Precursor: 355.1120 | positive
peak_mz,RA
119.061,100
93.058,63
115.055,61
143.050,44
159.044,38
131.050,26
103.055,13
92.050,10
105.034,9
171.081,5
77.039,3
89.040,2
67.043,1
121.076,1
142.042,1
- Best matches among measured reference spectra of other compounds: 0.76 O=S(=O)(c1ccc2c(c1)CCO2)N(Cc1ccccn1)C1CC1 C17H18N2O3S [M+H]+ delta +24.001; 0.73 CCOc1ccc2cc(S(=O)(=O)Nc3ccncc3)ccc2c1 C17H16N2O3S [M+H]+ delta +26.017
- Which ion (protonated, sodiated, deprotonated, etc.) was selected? [M+H]+
- What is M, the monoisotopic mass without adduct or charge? 354.1038
- Top-ranked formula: C19H18N2O3S
- Give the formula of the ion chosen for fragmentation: C19H19N2O3S+
- Are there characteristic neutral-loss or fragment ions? 77.039 = phenyl
- What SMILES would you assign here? CCOc1ccc(S(=O)(=O)N2CCc3cnccc32)c2ccccc12
- Which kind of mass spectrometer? Bruker timsTOF Pro 2
- Energy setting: 60 eV
- Collision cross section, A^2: 184.4
